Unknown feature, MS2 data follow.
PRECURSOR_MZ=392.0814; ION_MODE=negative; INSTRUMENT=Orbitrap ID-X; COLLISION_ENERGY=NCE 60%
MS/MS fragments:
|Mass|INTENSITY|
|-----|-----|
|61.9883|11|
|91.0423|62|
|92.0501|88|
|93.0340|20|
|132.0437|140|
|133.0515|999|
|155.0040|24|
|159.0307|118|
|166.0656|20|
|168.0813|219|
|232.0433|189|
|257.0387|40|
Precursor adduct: [M-H]-. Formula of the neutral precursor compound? C19H15N5O3S. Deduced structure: O=C(Nc1nc2ccncc2[nH]1)c1ccc(NS(=O)(=O)c2ccccc2)cc1.
